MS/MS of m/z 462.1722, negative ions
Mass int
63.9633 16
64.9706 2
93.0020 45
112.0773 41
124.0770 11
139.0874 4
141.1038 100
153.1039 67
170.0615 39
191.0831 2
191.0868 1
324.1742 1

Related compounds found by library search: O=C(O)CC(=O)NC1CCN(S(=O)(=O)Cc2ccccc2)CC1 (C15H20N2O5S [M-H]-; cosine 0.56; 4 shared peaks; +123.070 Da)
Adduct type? [M+HCOO]-
What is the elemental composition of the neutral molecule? C21H27N3O4S
Assign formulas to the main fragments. 170.0615 C11H8NO-, 153.1039 C8H13N2O-, 141.1038 C7H13N2O-, 112.0773 C6H10NO-, 93.0020 C2H5O2S-
Substructures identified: amide, sulfonamide, benzene ring, piperidine
2D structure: CCS(=O)(=O)N1CCC(NC(=O)CCNC(=O)c2ccc3ccccc3c2)CC1
Which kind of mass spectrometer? Bruker timsTOF Pro 2
CE: 60 eV
CCS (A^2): 200.3
